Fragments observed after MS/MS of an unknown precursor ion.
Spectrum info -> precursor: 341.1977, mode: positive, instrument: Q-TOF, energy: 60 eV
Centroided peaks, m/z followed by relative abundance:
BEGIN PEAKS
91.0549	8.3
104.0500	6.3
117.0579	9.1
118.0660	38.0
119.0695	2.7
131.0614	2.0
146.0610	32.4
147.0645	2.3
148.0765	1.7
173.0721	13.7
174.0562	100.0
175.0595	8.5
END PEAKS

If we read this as [M+H]+, the neutral should be 341.1977 - 1.0073 = 340.1904 Da.
Accurate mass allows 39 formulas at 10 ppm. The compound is C19H24N4O2 (+1.5 ppm, 10 rings plus double bonds).
Diagnostic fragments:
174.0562 C10H8NO2+, loss of C9H17N3
173.0721 C10H9N2O+, loss of C9H16N2O
146.0610 C9H8NO+, loss of C10H17N3O
118.0660 C8H8N+, loss of C11H17N3O2
117.0579 C8H7N+, loss of C11H18N3O2
Taken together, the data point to CC(C)(C)C(Cn1ccnc1)NC(=O)c1ccc2c(c1)CCC(=O)N2 (C19H24N4O2).
